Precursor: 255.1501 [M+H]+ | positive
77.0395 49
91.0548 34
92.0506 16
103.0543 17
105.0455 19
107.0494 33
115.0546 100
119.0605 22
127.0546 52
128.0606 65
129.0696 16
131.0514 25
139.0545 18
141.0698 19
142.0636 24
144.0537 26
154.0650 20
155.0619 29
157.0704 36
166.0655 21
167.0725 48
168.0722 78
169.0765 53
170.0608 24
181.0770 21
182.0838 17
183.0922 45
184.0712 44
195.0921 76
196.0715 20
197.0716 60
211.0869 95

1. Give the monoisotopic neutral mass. 254.1419
2. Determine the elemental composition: C16H18N2O
3. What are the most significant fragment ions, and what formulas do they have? 211.0869 C13H11N2O+; 197.0716 C12H9N2O+; 195.0921 C13H11N2+; 183.0922 C12H11N2+; 169.0765 C11H9N2+; 115.0546 C9H7+; 91.0548 C7H7+; 77.0395 C6H5+
4. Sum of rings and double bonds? 9
5. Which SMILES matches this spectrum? CC(=Cc1ccc(OC(C)C)cc1)c1cnccn1
6. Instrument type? Bruker timsTOF Pro 2
7. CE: 60 eV
